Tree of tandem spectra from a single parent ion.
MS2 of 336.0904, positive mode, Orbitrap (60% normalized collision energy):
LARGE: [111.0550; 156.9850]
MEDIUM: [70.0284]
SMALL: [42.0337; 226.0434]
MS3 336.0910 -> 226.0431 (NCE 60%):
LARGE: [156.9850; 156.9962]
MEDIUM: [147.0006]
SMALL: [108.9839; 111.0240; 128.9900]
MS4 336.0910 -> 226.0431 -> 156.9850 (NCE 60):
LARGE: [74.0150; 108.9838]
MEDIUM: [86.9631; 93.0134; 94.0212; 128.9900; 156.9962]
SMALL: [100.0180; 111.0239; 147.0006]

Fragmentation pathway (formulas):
C16H16ClFN3O2+ -(C5H6N2O)-> C11H10ClFNO+ -(C4H7N)-> C7H3ClFO+
adduct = [M+H]+
formula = C16H15ClFN3O2
smiles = Cc1nccc(OC2CCN(C(=O)c3c(F)cccc3Cl)C2)n1
